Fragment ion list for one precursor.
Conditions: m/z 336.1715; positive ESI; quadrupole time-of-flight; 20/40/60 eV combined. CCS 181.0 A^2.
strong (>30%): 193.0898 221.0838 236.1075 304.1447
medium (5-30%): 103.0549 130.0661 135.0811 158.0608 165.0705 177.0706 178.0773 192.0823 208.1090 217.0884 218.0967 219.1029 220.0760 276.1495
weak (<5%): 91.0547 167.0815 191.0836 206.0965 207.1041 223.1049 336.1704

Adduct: [M+H]+
Neutral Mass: 335.1634
Formula: C20H21N3O2
Smiles: COC(C)(C(=O)Nc1cccc(Cn2cccn2)c1)c1ccccc1
